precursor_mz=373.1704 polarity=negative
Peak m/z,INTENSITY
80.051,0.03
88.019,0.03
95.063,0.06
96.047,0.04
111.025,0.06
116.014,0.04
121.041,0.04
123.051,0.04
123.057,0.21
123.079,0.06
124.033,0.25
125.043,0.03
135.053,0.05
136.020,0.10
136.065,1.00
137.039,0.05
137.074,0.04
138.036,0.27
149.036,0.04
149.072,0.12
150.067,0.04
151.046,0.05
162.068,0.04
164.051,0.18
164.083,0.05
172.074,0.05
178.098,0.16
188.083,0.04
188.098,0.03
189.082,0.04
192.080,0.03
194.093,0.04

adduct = [M-H]-
formula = C19H23FN4O3
fragments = 151.046 C8H6FNO-; 125.043 C7H6FO-; 121.041 C6H5N2O-; 116.014 C7H2NO-
groups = amide, methoxy, tertiary amine, benzene ring, piperazine, aryl fluoride
smiles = COc1ccc(CN2CCN(C(=O)c3nc(C)c(C)[nH]c3=O)CC2)cc1F
instrument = Bruker timsTOF Pro 2
collision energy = 60 eV
ccs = 267.5
